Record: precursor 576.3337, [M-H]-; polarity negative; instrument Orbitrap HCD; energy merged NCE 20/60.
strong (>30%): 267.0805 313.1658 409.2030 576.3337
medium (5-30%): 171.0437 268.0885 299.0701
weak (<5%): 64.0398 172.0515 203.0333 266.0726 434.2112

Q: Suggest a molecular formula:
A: C33H44FN5O3
Q: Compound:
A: Belizatinib
Q: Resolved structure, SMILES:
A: CC(C)NC(=O)C1CCC(n2c(NC(=O)c3ccc(F)cc3)nc3ccc(CN4CCC(C(C)(C)O)CC4)cc32)CC1
